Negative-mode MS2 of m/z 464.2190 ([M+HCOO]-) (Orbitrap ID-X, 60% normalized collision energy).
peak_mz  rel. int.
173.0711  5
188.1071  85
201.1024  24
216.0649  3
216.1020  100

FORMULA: C25H29N3O3
FRAGMENTS: 216.1020 C13H14NO2-, 201.1024 C12H13N2O-
SMILES: CC(C)c1ccc(NC(=O)C2CC(=O)N(c3cccc(NC(=O)C4CCC4)c3)C2)cc1
NAME: 1-(3-CYCLOBUTANEAMIDOPHENYL)-5-OXO-N-[4-(PROPAN-2-YL)PHENYL]PYRROLIDINE-3-CARBOXAMIDE
